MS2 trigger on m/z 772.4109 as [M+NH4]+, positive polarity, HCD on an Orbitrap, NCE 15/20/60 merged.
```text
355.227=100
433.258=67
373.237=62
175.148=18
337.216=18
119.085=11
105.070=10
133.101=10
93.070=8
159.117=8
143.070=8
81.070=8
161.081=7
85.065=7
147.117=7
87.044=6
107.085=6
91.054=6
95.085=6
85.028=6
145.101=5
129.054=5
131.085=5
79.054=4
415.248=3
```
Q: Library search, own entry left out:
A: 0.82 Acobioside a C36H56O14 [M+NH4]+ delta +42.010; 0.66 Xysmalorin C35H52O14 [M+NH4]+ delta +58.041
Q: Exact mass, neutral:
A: 754.3776
Q: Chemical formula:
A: C38H58O15
Q: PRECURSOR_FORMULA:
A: C38H62NO15+
Q: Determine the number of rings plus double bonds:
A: 10
Q: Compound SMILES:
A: COC1C(O)C(C)OC(OC2C(CO)OC(OC3CC4CCC5C(CCC6(C)C(C7=CC(=O)OC7)CCC56O)C4(C)C(OC(C)=O)C3)C(O)C2O)C1O
